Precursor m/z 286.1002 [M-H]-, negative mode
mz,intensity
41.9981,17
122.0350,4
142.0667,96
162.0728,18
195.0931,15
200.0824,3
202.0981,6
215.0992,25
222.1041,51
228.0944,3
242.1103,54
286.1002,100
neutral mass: 287.1081
candidate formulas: C7H16ClF2N7O (+0.6 ppm), C8H22N3O4PS (+2.1 ppm), C12H15F2N3O3 (-2.3 ppm), C12H18ClF4N (+3.8 ppm), C13H19FNO3P (-4.1 ppm); 16 CHNOPSFCl formulas within 5 ppm
formula: C12H15F2N3O3
smiles: C1CC(F)(F)CCC1C(=O)Nc1cnn(CC(=O)O)c1
instrument: Orbitrap ID-X
collision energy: NCE 20
